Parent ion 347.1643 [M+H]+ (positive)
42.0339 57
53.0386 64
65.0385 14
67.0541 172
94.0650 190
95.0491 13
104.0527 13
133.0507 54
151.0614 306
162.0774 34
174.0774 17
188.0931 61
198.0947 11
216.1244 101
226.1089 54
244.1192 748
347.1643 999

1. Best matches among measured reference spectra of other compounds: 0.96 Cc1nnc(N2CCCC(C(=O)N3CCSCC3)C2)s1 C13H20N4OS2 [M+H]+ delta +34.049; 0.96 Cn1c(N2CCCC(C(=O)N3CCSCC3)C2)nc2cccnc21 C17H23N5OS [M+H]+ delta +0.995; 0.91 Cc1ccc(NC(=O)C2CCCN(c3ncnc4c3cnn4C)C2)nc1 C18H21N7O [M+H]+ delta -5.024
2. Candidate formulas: C13H20F2N6O3 (+1.5 ppm), C16H22N6OS (-1.6 ppm), C13H28F2N2O2S2 (+2.9 ppm); 31 CHNOPSFCl formulas within 5 ppm
3. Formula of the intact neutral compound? C16H22N6OS
4. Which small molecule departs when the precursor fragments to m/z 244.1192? C4H9NS
5. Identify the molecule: 4-(1-{1-methyl-1H-pyrazolo[3,4-d]pyrimidin-4-yl}piperidine-3-carbonyl)thiomorpholine
6. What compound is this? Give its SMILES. Cn1ncc2c(N3CCCC(C(=O)N4CCSCC4)C3)ncnc21
7. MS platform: Orbitrap ID-X, MSn scans merged into one pseudo-MS2
8. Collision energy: stepped or merged NCE 20/40/45/60
